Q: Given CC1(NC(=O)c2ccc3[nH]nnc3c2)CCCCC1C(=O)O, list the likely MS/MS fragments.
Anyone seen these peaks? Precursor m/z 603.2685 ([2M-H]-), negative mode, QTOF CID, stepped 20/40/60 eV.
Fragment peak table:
weak (≤ 5 %): 118.0415 [C6H4N3-] | medium (5–30 %): 161.0470 [C7H5N4O-]; 603.2702 | strong (> 30 %): 301.1317 [C15H17N4O3-]
